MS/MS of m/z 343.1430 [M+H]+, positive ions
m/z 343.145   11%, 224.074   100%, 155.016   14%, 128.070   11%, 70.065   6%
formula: C14H22N4O4S
fragments: 224.074 C11H14NO2S+, 155.016 C7H7O2S+, 128.070 C6H10NO2+, 70.065 C4H8N+
class: Organic acids and derivatives > Carboxylic acids and derivatives > Amino acids, peptides, and analogues
groups: ester, methoxy, sulfonamide, guanidine, benzene ring
smiles: c1cc(S(=O)(=O)NC(CCCN=C(N)N)C(=O)OC)ccc1C
name: Tame
instrument: Orbitrap ID-X
collision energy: NCE 30%
